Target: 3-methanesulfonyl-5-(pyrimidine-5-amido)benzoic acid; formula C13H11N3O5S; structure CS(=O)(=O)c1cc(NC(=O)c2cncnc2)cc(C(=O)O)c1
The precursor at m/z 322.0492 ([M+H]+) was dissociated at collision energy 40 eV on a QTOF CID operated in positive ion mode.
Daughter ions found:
# mass/charge INTENSITY ion
79.030 13 C4H3N2+
107.025 100 C5H3N2O+
170.049 12
196.051 38 C11H6N3O+
198.067 11 C11H8N3O+
243.065 15 C12H9N3O3+
249.034 11
304.039 18 C13H10N3O4S+
Ion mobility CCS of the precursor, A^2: 172.3
